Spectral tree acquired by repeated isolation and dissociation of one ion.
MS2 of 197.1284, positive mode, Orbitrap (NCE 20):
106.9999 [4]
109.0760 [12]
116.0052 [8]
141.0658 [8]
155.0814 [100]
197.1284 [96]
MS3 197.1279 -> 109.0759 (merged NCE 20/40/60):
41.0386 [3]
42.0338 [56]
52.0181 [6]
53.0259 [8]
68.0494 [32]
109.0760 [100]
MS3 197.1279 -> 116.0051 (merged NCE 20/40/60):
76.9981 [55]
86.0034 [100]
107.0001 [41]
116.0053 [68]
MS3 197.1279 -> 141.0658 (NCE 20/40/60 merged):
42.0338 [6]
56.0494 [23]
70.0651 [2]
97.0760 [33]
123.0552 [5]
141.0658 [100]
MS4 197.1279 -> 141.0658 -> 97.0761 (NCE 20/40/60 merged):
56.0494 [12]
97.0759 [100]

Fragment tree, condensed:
C10H17N2O2+ -(C4H8O2)-> C6H9N2+
C10H17N2O2+ -(C4H8)-> C6H9N2O2+ -(CO2)-> C5H9N2+
1. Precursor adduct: [M+H]+
2. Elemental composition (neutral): C10H16N2O2
3. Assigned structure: C(C)(C)n1nc(C)c(CC(=O)O)c1C
